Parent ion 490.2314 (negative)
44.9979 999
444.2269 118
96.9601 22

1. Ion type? [M+HCOO]-
2. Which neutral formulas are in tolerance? C23H27N9O (-1.5 ppm), C22H31N5O5 (+1.5 ppm), C23H32FN5OS (+4.6 ppm); 54 CHNOPSFCl formulas within 5 ppm
3. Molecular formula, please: C22H31N5O5
4. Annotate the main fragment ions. 444.2269 C22H30N5O5-
5. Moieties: amide; methoxy; tertiary amine; benzene ring; piperidine; morpholine
6. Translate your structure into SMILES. COc1ccc(-c2noc(N3CCC(C(=O)NCCN4CCOCC4)CC3)n2)cc1OC
7. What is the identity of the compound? 1-[3-(3,4-DIMETHOXYPHENYL)-1,2,4-OXADIAZOL-5-YL]-N-[2-(MORPHOLIN-4-YL)ETHYL]PIPERIDINE-4-CARBOXAMIDE
8. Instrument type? Orbitrap ID-X
9. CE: 20% (normalized)
